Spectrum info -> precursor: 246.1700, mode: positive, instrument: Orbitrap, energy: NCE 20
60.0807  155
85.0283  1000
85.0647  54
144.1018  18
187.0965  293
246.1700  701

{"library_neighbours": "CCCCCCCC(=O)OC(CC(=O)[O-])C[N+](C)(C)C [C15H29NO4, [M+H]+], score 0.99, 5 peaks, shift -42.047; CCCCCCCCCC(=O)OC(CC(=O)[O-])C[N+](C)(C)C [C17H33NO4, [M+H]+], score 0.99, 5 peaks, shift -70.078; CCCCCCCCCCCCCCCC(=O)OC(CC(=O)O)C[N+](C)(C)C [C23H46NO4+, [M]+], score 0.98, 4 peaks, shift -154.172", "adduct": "[M]+", "formula": "C12H24NO4+", "fragments": "187.0965 C9H15O4+, 85.0283 C4H5O2+, 60.0807 C3H10N+", "diagnostic_ions": "85.0283 = acylcarnitine marker; 60.0807 = protonated trimethylamine", "smiles": "CC(C)CC(=O)OC(CC(=O)O)C[N+](C)(C)C", "name": "isovaleryl-l-carnitine"}
